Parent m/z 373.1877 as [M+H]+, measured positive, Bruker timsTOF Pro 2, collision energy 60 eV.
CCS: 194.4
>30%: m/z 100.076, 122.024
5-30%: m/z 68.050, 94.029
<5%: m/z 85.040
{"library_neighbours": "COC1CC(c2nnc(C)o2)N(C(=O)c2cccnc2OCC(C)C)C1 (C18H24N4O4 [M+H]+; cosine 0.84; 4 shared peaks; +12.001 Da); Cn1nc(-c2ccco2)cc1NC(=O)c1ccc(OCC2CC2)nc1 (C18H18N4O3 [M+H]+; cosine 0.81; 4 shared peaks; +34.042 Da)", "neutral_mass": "372.1798", "formula": "C19H24N4O4", "smiles": "COC1CC(c2nnc(C)o2)N(C(=O)c2ccc(OC3CCCC3)nc2)C1"}
